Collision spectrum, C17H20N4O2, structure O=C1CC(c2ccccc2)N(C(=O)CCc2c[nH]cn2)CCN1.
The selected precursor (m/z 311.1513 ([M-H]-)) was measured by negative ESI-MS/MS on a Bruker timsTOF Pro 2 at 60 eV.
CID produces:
mid: [77.0398 [C6H5-], 67.0308 [C3H3N2-], 162.1050 [C9H12N3-], 133.0413 [C7H5N2O-], 131.0507 [C9H7O-], 119.0551, 121.0521, 85.0418 [C3H5N2O-], 95.0633 [C5H7N2-], 163.0982 [C8H11N4-]]
high: [120.0564 [C6H6N3-], 93.0456 [C5H5N2-], 121.0412 [C6H5N2O-], 103.0548 [C8H7-]]
